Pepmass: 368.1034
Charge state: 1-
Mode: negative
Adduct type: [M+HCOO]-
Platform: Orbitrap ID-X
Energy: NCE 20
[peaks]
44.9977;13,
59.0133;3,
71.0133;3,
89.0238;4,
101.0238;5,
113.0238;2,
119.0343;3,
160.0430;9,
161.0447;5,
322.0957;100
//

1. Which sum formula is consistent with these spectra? C12H21NO7S
2. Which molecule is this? Entadamide-a-beta-d-glucopyranoside
3. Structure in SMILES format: CSC=CC(=O)NCCOC1OC(CO)C(O)C(O)C1O
4. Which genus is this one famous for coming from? Entada
